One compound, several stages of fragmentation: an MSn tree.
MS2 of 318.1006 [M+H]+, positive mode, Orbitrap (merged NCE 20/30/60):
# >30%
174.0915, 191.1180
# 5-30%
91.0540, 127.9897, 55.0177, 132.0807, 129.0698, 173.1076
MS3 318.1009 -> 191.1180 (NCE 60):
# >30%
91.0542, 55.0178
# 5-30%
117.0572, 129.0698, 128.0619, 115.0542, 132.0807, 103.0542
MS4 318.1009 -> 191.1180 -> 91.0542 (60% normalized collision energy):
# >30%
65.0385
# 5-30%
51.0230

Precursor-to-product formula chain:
C16H17ClN3O2+ -(C5H2ClNO)-> C11H15N2O+ -(C4H8N2O)-> C7H7+
FORMULA: C16H16ClN3O2
SMILES: c1ccc(C2NC(=O)CCC2NC(=O)c2cc(Cl)c[nH]2)cc1
